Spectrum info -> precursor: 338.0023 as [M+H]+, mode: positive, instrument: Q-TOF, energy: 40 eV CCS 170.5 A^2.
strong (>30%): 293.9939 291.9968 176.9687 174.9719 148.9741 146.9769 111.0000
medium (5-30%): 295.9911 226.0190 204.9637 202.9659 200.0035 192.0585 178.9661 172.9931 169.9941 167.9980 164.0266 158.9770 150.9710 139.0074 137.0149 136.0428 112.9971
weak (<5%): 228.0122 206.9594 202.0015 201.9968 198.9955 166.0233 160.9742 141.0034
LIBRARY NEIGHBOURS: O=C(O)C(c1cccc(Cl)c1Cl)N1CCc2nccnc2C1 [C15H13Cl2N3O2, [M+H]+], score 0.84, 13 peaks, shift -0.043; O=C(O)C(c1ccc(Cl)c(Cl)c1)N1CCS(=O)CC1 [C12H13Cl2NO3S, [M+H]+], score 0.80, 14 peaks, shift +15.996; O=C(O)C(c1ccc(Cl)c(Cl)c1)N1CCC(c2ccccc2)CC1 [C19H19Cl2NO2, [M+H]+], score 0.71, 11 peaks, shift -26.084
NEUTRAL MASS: 336.9942
FORMULA: C12H13Cl2NO4S
RDBE: 6
SMILES: O=C(O)C(c1cccc(Cl)c1Cl)N1CCS(=O)(=O)CC1
